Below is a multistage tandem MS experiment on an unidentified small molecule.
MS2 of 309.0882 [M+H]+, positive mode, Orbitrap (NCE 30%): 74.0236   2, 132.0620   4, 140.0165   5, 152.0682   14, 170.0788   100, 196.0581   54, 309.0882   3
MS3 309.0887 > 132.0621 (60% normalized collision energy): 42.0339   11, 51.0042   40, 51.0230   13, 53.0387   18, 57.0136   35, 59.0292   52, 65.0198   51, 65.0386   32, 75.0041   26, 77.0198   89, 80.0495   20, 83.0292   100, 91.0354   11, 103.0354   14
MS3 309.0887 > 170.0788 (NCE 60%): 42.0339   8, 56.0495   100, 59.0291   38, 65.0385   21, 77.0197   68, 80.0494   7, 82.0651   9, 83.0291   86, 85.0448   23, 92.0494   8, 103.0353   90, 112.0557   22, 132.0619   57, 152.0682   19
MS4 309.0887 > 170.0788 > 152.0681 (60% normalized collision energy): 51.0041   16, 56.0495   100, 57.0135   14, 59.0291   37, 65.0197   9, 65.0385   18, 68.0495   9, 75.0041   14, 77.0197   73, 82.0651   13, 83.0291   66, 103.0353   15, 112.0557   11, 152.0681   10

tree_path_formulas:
C12H16F3N2O2S+ -(C6H8FNO2S)-> C6H8F2N+
C12H16F3N2O2S+ -(C6H5NOS)-> C6H11F3NO+ -(H2O)-> C6H9F3N+
Which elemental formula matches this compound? C12H15F3N2O2S
Structure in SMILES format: Cc1cscc1NC(=O)N1CCC(O)(C(F)(F)F)CC1
